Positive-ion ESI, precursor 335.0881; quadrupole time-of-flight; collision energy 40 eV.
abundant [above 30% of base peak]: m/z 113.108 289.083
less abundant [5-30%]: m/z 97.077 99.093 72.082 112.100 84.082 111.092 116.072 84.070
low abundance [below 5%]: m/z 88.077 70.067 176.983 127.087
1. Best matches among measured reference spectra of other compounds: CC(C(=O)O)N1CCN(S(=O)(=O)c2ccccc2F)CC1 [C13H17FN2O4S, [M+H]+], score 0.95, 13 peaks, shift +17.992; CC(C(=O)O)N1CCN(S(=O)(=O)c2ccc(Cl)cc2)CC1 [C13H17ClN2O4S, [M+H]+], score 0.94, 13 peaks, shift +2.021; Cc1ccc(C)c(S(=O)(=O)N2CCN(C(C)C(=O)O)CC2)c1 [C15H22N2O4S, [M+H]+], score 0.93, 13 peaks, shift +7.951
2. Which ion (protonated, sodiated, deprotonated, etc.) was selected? [M+H]+
3. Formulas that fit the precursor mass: C10H11N10O2P (+1.2 ppm), C14H20FO4PS (+1.3 ppm), C13H16F2N2O4S (+2.8 ppm), C10H15ClF4N4O2 (-3.4 ppm), C20H14O5 (-9.9 ppm); 100 CHNOPSFCl formulas within 10 ppm
4. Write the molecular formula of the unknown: C13H16F2N2O4S
5. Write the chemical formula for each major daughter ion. 289.083 C12H15F2N2O2S+; 113.108 C6H13N2+; 112.100 C6H12N2+; 111.092 C6H11N2+; 99.093 C5H11N2+; 97.077 C5H9N2+; 84.082 C5H10N+; 72.082 C4H10N+
6. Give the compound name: 2-[4-(2,6-difluorobenzenesulfonyl)piperazin-1-yl]propanoic acid
7. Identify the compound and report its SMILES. CC(C(=O)O)N1CCN(S(=O)(=O)c2c(F)cccc2F)CC1
